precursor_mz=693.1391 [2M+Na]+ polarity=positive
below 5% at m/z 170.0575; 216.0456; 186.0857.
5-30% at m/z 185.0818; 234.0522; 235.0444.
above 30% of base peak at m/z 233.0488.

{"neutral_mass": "335.0747", "formula": "C17H18ClNO2S", "groups": "amide, benzene ring, aryl chloride", "name": "2-[(3-chlorophenyl)methanesulfinyl]-N-(2,6-dimethylphenyl)acetamide", "smiles": "Cc1cccc(C)c1NC(=O)CS(=O)Cc1cccc(Cl)c1", "instrument": "Bruker timsTOF Pro 2", "collision_energy": "60 eV", "ccs": "255.0"}
